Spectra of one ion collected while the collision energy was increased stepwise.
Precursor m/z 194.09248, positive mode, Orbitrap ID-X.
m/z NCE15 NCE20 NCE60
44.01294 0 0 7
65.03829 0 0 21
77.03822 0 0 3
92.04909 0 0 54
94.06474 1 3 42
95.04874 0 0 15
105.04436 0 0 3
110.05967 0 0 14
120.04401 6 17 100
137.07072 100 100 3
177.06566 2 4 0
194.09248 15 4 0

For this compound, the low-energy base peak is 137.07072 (C7H9N2O+) and the high-energy base peak is 120.04401 (C7H6NO+).
1. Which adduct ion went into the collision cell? [M+H]+
2. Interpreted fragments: 137.07072 C7H9N2O+; 120.04401 C7H6NO+; 94.06474 C6H8N+; 92.04909 C6H6N+
3. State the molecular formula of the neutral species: C9H11N3O2
4. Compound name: 4-(2-aminoacetamido)benzamide
5. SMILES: NCC(=O)Nc1ccc(C(N)=O)cc1
